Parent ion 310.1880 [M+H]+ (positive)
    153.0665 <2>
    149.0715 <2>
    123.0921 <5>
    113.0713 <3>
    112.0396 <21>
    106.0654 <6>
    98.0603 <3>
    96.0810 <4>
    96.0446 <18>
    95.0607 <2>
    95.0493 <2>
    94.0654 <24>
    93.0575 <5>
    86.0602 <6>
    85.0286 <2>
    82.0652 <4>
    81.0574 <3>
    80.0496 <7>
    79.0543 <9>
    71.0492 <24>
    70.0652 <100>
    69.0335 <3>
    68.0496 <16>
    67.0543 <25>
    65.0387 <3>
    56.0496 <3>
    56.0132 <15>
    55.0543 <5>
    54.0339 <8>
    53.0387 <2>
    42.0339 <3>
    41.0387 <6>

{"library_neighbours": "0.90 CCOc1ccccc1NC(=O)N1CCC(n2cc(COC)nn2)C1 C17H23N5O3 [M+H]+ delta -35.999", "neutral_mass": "309.1801", "formula": "C14H23N5O3", "fragments": "94.0654 C6H8N+; 70.0652 C4H8N+; 67.0543 C5H7+", "diagnostic_ions": "70.0652 = pyrrolinium (proline/pyrrolidine immonium)", "smiles": "C(=O)(NC1CCOCC1)N1CCC(n2cc(COC)nn2)C1", "instrument": "Orbitrap ID-X", "collision_energy": "NCE 60%"}
